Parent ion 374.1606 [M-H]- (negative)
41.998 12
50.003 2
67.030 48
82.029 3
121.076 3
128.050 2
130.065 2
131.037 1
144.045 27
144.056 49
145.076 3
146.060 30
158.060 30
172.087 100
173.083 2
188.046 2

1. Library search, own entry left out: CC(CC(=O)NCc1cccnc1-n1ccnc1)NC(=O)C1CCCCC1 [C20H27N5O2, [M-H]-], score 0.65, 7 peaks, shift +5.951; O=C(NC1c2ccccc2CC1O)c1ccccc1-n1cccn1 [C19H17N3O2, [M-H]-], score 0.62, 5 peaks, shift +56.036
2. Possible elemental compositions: C15H28F3NO4S (-3.3 ppm), C21H21N5O2 (-4.4 ppm), C12H23FN9O2P (-4.7 ppm); 34 CHNOPSFCl formulas within 5 ppm
3. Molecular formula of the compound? C21H21N5O2
4. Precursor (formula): C21H20N5O2-
5. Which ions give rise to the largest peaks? 172.087 C10H10N3-; 144.056 C8H6N3-; 67.030 C3H3N2-
6. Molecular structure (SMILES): O=C(CCC1Cc2ccccc2NC1=O)NCc1ccc(-n2ccnc2)nc1
7. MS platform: Orbitrap ID-X
8. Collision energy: NCE 60
